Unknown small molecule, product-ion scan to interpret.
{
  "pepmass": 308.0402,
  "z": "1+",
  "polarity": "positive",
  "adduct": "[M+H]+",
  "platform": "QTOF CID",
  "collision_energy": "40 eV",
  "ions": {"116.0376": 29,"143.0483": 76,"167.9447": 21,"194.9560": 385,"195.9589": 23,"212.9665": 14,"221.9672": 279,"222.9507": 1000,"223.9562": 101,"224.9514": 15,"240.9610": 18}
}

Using [M+H]+, the arithmetic 308.0402 - 1.0073 gives 307.0329 Da for M.
Elemental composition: C13H14BrN3O, +2.9 ppm, RDBE 8.
Fragment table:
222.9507 C8H4BrN2O+, loss of C5H11N
221.9672 C8H5BrN3+, loss of C5H10O
194.9560 C7H4BrN2+, loss of C6H11NO
Confirmed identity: 6-bromo-N-(cyclobutylmethyl)-1H-1,3-benzodiazole-4-carboxamide, C13H14BrN3O, O=C(NCC1CCC1)c1cc(Br)cc2[nH]cnc12
